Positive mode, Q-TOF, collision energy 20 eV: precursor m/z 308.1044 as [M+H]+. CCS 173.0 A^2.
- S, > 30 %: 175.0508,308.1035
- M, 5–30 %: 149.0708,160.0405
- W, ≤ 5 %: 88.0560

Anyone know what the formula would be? C14H14FN3O4. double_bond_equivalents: 9. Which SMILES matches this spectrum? Cn1c(=O)[nH]c2ccc(C(=O)N3CCC(F)(C(=O)O)C3)cc21.
